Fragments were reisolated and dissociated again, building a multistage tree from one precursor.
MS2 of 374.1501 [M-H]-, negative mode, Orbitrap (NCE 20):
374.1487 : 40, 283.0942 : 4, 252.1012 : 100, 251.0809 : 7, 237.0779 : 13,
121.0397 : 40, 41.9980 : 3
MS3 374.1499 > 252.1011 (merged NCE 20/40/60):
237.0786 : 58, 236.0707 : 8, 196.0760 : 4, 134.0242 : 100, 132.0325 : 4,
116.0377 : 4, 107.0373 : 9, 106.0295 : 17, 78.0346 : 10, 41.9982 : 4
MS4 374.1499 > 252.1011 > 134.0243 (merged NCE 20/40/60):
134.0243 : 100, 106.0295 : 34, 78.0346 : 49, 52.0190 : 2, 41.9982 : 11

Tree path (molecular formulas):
C22H20N3O3- -(C6H6N2O)-> C16H14NO2- -(C9H10)-> C7H4NO2-
1. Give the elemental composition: C22H21N3O3
2. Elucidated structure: COc1ccc(NC(=O)C(Cc2ccccc2)NC(=O)c2cccnc2)cc1
